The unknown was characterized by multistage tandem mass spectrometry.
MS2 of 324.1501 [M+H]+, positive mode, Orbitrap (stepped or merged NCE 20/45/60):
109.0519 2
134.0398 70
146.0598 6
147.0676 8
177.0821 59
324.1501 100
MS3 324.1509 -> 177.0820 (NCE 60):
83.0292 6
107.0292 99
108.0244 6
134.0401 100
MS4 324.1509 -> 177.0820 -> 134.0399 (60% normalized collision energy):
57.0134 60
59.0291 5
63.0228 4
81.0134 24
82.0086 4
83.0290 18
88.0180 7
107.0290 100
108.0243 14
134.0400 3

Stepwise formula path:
C19H19FN3O+ -(C9H9NO)-> C10H10FN2+ -(C2H5N)-> C8H5FN+
What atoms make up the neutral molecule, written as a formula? C19H18FN3O
Can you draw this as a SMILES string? C1C2CC(CN1Cc1ccc(C#N)cc1F)Cn1c2cccc1=O
